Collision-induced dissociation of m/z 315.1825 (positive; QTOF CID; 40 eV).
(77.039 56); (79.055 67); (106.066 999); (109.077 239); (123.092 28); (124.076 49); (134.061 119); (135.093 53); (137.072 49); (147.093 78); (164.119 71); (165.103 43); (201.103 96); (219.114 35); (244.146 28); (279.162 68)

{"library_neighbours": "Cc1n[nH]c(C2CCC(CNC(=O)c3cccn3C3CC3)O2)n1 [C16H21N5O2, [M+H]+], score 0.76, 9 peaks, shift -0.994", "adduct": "[M+H]+", "neutral_mass": "314.1743", "candidate_formulas": "C17H22N4O2 (+3.0 ppm), C12H28FN2O4P (-5.9 ppm), C13H28ClFN2O3 (-6.4 ppm); 28 CHNOPSFCl formulas within 10 ppm", "formula": "C17H22N4O2", "fragments": "134.061 C8H8NO+; 109.077 C6H9N2+; 106.066 C7H8N+", "smiles": "Cc1cnc(C(=O)NC2CCOC2c2cn(C)nc2C)cc1C"}
